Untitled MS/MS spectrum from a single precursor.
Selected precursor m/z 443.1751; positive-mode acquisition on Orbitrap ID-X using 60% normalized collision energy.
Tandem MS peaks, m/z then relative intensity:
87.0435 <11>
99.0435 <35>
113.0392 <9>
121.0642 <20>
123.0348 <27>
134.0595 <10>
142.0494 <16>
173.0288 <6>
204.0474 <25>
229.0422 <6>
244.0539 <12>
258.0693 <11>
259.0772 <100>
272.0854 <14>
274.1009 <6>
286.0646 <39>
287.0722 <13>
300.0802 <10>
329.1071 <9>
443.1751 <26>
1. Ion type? [M+H]+
2. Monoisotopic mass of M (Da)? 442.1675
3. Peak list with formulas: 286.0646 C14H12N3O2S+, 272.0854 C14H14N3OS+, 244.0539 C12H10N3OS+, 142.0494 C6H8NO3+, 99.0435 C5H7O2+
4. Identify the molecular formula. C22H26N4O4S
5. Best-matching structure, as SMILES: COc1ccc(-n2c(N(C)C)nc3cc(C(=O)N4CCC5(CC4)OCCO5)sc32)cc1
